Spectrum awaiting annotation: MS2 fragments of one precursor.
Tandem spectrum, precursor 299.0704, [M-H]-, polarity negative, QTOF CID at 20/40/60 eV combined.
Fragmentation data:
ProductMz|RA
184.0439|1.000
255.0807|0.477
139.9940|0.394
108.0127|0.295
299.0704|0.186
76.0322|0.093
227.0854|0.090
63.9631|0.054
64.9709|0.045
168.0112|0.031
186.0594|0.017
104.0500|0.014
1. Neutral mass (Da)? 300.0780
2. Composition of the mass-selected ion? C12H15N2O5S-
3. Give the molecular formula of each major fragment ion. 255.0807 C11H15N2O3S-; 184.0439 C8H10NO2S-; 139.9940 C6H4O2S-
4. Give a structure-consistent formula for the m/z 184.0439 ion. C8H10NO2S-
5. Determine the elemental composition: C12H16N2O5S
6. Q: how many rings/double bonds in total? 6
7. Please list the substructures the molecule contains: carboxylic acid, amide, sulfonamide, benzene ring
8. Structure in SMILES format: c1(S(=O)(=O)N(C)C)ccc(C(=O)NC(C)C(=O)O)cc1
